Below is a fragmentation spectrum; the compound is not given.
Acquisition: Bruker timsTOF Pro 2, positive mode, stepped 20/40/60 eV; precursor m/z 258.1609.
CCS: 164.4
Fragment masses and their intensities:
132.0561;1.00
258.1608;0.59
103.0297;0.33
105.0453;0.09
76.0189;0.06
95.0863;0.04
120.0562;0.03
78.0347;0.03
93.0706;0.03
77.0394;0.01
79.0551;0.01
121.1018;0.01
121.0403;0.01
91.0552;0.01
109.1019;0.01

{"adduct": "[M+H]+", "formula": "C15H19N3O", "groups": "aniline nitrogen; nitrile; pyridine; pyrrolidine", "smiles": "CC1N(c2cccc(C#N)n2)CCC12CCOCC2"}
